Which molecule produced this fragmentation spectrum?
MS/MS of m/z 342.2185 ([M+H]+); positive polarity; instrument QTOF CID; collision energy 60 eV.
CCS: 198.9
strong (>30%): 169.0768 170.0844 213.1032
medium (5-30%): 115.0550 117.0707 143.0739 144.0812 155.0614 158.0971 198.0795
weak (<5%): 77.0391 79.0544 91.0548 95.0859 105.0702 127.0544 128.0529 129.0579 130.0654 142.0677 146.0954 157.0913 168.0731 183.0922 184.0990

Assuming [M+H]+, subtracting the adduct gives 342.2185 - 1.0073 = 341.2112 Da for the neutral.
Of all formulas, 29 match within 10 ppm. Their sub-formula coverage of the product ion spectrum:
C11H29FN7O2P +2.3 ppm, 61%
C20H27N3O2 +2.6 ppm, 96%
C10H25F2N9O2 +3.8 ppm, 55%
C12H31N5O4S +4.5 ppm, 50%
Result: C20H27N3O2 explains the most MS/MS signal at +2.6 ppm, RDBE 9.
Working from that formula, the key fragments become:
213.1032 C13H13N2O+, loss of C7H15NO
198.0795 C12H10N2O+, loss of C8H18NO
183.0922 C12H11N2+, loss of C8H17NO2
170.0844 C11H10N2+, loss of C9H18NO2
169.0768 C11H9N2+, loss of C9H19NO2
105.0702 C8H9+, loss of C12H19N3O2
91.0548 C7H7+, loss of C13H21N3O2
Parts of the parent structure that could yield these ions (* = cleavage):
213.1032 *C(=O)c1cc(C)n(-c2cc(C)cc(C)c2)n1
183.0922 *c1cc(C)n(-c2cc(C)cc(C)c2)n1
105.0702 *c1cc(C)cc(C)c1
Structure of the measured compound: 1-(3,5-dimethylphenyl)-5-methyl-N-[(1r,4r)-4-(hydroxymethyl)cyclohexyl]-1H-pyrazole-3-carboxamide, C20H27N3O2, c1c(C)cc(C)cc1-n1nc(C(=O)NC2CCC(CO)CC2)cc1C.
